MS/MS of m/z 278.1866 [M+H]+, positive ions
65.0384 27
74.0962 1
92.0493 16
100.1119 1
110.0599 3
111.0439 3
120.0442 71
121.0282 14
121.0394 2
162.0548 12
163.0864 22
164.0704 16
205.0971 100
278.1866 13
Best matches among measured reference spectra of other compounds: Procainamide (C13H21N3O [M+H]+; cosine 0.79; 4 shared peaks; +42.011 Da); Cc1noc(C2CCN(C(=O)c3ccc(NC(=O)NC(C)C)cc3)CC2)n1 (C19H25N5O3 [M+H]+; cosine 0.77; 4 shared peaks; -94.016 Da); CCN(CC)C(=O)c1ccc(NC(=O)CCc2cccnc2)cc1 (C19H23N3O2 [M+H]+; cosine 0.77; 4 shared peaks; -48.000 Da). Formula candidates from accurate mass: C15H23N3O2 (+1.1 ppm), C8H23N9S (-1.4 ppm), C12H24FN3O3 (-3.1 ppm), C10H24ClN7 (+4.2 ppm), C13H28NO3P (-4.9 ppm). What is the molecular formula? C15H23N3O2. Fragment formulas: 205.0971 C11H13N2O2+, 164.0704 C9H10NO2+, 163.0864 C9H11N2O+, 162.0548 C9H8NO2+, 120.0442 C7H6NO+, 110.0599 C6H8NO+, 92.0493 C6H6N+, 65.0384 C5H5+. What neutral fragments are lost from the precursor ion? C4H11N (diethylamine) to 205.0971. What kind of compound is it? Benzenoids > Benzene and substituted derivatives > Benzoic acids and derivatives. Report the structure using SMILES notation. CCN(CC)CCNC(=O)c1ccc(NC(C)=O)cc1. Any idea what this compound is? N-Acetylprocainamide. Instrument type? Orbitrap ID-X, MSn scans merged into one pseudo-MS2. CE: merged NCE 20/30/40/60.
